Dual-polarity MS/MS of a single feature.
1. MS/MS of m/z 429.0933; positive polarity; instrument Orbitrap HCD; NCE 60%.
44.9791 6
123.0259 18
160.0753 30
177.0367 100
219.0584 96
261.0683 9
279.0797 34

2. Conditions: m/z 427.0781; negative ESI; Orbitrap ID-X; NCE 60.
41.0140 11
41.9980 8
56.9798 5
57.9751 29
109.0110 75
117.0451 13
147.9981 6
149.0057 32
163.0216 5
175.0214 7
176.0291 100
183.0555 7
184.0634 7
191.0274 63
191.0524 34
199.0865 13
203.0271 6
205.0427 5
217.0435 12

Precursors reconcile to 428.0860 from 429.0933 as [M+H]+; 428.0854 from 427.0781 as [M-H]-.
Formula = C21H20N2O4S2
Fragments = from the [M+H]+ precursor, 279.0797 C13H15N2O3S+; 261.0683 C13H13N2O2S+; 219.0584 C11H11N2OS+; 123.0259 C7H7S+; 44.9791 CHS+
Smiles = c1(CCC(=O)O)sc(NC(=O)CSc2ccccc2)nc1-c1ccc(OC)cc1
